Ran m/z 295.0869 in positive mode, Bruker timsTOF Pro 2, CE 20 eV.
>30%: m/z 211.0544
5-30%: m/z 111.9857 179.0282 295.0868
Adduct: [M+H]+
Formula: C12H14N4O3S
Smiles: COC1CC(c2nc(C)no2)N(C(=O)c2cscn2)C1
